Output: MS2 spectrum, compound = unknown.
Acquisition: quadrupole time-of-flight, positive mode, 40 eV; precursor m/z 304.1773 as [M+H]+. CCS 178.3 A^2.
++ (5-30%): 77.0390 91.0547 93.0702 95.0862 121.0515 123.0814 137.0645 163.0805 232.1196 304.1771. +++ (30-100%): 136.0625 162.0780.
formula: C15H21N5O2
rdbe: 8
groups: aniline nitrogen
smiles: CCOC1CC(Nc2ccc3nncn3n2)C12CCOCC2
